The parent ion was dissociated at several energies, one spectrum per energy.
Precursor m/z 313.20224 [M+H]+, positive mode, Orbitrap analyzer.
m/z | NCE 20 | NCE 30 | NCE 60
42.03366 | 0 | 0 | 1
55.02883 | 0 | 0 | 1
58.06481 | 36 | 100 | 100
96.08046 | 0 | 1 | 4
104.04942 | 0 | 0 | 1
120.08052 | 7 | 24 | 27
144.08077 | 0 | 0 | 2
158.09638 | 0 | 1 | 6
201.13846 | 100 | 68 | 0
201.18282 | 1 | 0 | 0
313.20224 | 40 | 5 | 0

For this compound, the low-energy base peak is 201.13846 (C13H17N2+) and the high-energy base peak is 58.06481 (C3H8N+).
FRAGMENTS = 201.13846 C13H17N2+, 120.08052 C8H10N+, 58.06481 C3H8N+
FORMULA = C18H24N4O
SMILES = CC(C)c1noc(CN2CC3CN(c4ccccc4)CC3C2)n1
